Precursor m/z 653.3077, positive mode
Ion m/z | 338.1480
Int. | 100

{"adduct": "[2M+Na]+", "formula": "C17H21N3O3", "instrument": "Bruker timsTOF Pro 2", "collision_energy": "40 eV", "ccs": "244.8"}
